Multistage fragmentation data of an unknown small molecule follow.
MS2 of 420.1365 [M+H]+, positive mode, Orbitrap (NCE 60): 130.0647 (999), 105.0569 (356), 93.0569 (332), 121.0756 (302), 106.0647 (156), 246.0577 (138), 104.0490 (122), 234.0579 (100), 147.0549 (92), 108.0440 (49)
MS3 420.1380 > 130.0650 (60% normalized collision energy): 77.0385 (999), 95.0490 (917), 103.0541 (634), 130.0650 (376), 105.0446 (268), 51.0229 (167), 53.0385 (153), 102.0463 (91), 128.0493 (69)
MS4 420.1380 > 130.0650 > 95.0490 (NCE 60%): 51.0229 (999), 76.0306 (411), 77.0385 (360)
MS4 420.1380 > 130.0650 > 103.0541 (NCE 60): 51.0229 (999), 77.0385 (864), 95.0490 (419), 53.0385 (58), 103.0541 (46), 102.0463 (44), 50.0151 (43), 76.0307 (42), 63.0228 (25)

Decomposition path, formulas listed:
C23H22N3O3S+ -(C14H14N2O3S)-> C9H8N+ -(CHN)-> C8H7+
{"formula": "C23H21N3O3S", "smiles": "O=C(Cc1c[nH]c2ccccc12)NCC(c1cccnc1)S(=O)(=O)c1ccccc1"}
